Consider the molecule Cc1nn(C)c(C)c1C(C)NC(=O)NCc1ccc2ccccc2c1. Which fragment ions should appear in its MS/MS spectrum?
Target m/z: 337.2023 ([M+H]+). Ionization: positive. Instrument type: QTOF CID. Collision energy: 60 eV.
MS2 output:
(70.029, 7)|(70.066, 4)|(77.039, 3)|(80.050, 11)|(81.058, 12)|(94.066, 6)|(95.061, 4)|(96.081, 5)|(109.077, 6)|(111.092, 46)|(115.055, 7)|(121.077, 9)|(122.084, 15)|(137.108, 100)|(141.071, 17)|(180.114, 4)
CCS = 174.5
